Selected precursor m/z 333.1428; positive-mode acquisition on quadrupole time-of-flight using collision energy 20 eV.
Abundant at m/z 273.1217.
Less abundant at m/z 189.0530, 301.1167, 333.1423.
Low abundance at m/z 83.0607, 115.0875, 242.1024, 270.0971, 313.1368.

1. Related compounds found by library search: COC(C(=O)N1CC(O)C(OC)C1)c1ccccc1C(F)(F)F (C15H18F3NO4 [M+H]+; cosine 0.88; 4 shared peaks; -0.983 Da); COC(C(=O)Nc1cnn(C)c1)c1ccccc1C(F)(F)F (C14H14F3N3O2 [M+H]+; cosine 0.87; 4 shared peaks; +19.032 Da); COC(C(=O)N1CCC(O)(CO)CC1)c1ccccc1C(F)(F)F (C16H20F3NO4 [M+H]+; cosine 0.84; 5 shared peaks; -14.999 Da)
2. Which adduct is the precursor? [M+H]+
3. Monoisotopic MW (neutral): 332.1348
4. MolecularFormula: C15H19F3N2O3
5. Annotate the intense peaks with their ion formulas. 301.1167 C14H16F3N2O2+; 273.1217 C13H16F3N2O+; 189.0530 C9H8F3O+
6. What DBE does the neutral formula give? 6
7. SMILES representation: COC(C(=O)N1CCN(OC)CC1)c1ccccc1C(F)(F)F
